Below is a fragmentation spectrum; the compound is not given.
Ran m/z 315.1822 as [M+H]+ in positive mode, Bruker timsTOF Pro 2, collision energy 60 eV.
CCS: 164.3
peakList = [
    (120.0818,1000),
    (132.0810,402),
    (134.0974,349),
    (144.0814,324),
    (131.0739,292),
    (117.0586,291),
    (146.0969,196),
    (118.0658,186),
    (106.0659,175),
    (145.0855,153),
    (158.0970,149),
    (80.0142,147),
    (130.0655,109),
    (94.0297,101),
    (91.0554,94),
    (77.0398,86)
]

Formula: C17H22N4O2
Smiles: COCc1nc(O)cc(N2CCC(c3ccc(C)nc3)CC2)n1
